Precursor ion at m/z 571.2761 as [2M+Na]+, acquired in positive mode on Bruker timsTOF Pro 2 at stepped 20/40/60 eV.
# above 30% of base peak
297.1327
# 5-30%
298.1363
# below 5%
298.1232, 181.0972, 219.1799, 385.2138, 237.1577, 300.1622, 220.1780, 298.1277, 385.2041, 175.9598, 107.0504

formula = C14H18N4O2
smiles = O=C(Nc1cnc(C2CC2)nc1)NC1CC2CCC1O2
name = 1-(2-cyclopropylpyrimidin-5-yl)-3-{7-oxabicyclo[2.2.1]heptan-2-yl}urea
